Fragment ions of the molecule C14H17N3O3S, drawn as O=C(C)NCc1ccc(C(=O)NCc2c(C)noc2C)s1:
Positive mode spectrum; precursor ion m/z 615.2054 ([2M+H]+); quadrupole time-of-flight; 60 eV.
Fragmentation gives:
68.048[16],
97.011[97],
98.060[57],
110.061[18],
112.020[7],
125.069[6],
125.073[18],
182.027[100]
